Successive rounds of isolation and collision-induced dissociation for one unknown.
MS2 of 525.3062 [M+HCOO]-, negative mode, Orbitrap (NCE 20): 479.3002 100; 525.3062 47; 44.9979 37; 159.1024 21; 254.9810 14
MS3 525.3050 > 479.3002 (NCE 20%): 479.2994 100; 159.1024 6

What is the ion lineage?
C28H45O9- -(CH2O2)-> C27H43O7-
What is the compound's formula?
C27H44O7
Annotated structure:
CC(C)(O)CCC(O)C(C)(O)C1CCC2(O)C3=CC(=O)C4CC(O)C(O)CC4(C)C3CCC12C
Exam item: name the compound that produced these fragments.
20-HYDROXYECDYSONE
